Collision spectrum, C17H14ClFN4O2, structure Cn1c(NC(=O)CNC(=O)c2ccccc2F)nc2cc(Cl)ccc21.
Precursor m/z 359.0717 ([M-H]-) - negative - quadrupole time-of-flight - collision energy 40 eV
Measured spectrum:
> 30 %: 165.0100 180.0332 | 5–30 %: 134.0408 | ≤ 5 %: 178.0309
